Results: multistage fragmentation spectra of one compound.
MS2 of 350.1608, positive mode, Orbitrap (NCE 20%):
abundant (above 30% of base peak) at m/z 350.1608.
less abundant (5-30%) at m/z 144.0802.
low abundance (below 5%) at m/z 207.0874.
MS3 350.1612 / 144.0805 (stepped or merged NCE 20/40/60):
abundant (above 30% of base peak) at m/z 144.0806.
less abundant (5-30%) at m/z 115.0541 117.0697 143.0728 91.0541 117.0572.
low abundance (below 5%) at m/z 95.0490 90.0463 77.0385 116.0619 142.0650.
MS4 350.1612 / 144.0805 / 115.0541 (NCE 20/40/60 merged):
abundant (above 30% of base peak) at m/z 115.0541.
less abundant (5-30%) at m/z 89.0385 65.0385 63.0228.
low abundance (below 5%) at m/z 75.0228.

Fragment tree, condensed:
C19H20N5O2+, minus C9H10N4O2 gives C10H10N+, minus CH3N gives C9H7+
Q: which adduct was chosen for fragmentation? [M+H]+. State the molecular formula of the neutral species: C19H19N5O2. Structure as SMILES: c1[nH]c2ccccc2c1CCNc1ccnc2c1c(=O)n(C)c(=O)n2C.
